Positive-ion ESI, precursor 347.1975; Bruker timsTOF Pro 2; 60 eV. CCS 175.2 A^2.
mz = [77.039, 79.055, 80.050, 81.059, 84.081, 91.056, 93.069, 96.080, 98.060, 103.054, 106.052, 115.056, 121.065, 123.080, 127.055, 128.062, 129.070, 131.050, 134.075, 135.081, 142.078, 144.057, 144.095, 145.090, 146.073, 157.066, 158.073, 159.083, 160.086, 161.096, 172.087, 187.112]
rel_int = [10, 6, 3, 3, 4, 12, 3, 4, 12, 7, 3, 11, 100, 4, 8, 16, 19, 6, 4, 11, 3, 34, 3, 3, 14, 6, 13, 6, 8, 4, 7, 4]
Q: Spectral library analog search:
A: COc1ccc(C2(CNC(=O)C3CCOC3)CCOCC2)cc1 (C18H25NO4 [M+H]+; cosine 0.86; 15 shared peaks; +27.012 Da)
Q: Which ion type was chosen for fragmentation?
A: [M+H]+
Q: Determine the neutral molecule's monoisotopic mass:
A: 346.1893
Q: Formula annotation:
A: C19H26N2O4
Q: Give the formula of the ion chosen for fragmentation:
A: C19H27N2O4+
Q: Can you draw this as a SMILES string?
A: COc1ccc(C2(CNC(=O)C3CC(=O)N(C)C3)CCOCC2)cc1
